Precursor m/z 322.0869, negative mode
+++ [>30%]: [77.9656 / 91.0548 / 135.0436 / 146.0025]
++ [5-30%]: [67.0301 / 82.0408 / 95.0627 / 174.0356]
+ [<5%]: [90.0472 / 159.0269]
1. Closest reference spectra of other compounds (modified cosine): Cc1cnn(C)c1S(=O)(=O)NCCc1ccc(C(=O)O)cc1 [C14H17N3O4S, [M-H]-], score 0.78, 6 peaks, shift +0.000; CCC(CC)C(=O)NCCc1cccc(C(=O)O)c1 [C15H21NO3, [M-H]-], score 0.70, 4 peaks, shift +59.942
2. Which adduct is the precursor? [M-H]-
3. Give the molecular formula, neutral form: C14H17N3O4S
4. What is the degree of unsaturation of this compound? 8
5. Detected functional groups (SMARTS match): carboxylic acid, sulfonamide, benzene ring, pyrazole
6. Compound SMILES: CCn1nccc1S(=O)(=O)NCCc1ccc(C(=O)O)cc1
7. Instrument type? Bruker timsTOF Pro 2
8. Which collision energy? 60 eV
9. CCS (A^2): 171.9
